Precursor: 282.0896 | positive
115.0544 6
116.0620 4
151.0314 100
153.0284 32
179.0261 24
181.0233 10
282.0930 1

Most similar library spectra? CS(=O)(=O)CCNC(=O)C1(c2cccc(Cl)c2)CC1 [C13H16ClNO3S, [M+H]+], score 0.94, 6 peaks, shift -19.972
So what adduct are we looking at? [M+H]+
Neutral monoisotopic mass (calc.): 281.0819
Candidate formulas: C14H16ClNO3 (+1.6 ppm), C10H17FNO5P (-1.8 ppm), C10H9F2N7O (-4.8 ppm), C9H13F6NO2 (-9.7 ppm); 32 CHNOPSFCl formulas within 10 ppm
Empirical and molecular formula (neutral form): C14H16ClNO3
Structure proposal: CCN(CC(=O)O)C(=O)C1(c2cccc(Cl)c2)CC1
State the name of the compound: 2-{1-[1-(3-chlorophenyl)cyclopropyl]-N-ethylformamido}acetic acid
MS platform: Bruker timsTOF Pro 2
CE: 20 eV
Collision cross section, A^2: 161.5
